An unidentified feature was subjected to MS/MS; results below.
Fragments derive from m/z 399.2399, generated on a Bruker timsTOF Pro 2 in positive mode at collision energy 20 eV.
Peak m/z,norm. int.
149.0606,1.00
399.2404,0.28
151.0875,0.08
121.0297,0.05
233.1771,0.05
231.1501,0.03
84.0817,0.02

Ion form [M+H]+; neutral M computed as 399.2399 - 1.0073 = 398.2326.
Exam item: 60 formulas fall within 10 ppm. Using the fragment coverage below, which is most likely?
C15H30N10OS +0.4 ppm, 100%
C19H31FN4O4 -0.8 ppm, 100%
C20H35N2O4P -2.1 ppm, 100%
C22H30N4O3 +2.1 ppm, 100%
Coverage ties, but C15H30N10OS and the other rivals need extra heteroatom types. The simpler C22H30N4O3 is right (+2.1 ppm; RDBE 10).
Product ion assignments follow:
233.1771 C13H21N4+, loss of C9H10O3
231.1501 C14H19N2O+, loss of C8H12N2O2
151.0875 C8H11N2O+, loss of C14H20N2O2
149.0606 C9H9O2+, loss of C13H22N4O
121.0297 C7H5O2+, loss of C15H26N4O
Taken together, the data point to CCOc1ccc(C(=O)N2CCC(NC(=O)c3cnn(CC(C)C)c3)CC2)cc1 (C22H30N4O3).
